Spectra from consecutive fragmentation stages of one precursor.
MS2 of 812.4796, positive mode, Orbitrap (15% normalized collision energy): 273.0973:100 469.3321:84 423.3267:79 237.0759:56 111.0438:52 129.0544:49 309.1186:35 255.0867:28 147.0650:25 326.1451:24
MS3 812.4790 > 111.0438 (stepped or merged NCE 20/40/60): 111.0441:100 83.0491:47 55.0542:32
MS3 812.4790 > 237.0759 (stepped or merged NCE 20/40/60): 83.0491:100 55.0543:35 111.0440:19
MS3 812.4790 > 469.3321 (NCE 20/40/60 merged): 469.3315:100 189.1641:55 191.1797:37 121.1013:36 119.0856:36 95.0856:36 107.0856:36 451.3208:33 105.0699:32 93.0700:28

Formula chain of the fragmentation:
C42H70NO14+ -(C36H63NO12)-> C6H7O2+
C42H70NO14+ -(C30H57NO9)-> C12H13O5+
C42H70NO14+ -(C12H25NO10)-> C30H45O4+
Q: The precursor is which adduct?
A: [M+NH4]+
Q: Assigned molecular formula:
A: C42H66O14
Q: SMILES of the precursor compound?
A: CC1CCC2(C(=O)O)CCC3(C(=O)O)C(=CCC4C5(C)CCC(OC6OC(C)C(OC7OC(CO)C(O)C(O)C7O)C(O)C6O)C(C)(C)C5CCC43C)C2C1C
